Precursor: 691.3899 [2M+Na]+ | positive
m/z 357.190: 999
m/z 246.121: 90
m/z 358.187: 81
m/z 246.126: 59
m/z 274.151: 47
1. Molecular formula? C17H26N4O3
2. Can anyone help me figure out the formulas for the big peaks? 357.190 C17H26N4NaO3+; 246.121 C11H17N3NaO2+
3. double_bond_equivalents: 7
4. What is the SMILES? Cc1cc(CNC(=O)C2CCCN(C(=O)NC3CCCC3)C2)no1
5. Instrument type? Bruker timsTOF Pro 2
6. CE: 60 eV
7. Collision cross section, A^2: 263.8
